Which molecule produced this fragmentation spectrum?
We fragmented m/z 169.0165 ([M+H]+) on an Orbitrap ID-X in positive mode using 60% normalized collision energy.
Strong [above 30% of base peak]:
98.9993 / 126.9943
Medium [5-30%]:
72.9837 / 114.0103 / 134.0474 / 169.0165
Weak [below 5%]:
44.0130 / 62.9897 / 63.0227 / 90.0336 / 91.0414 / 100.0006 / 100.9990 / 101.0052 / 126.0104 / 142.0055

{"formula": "C7H5ClN2O", "smiles": "Nc1nc2cc(Cl)ccc2o1", "name": "Zoxazolamine"}
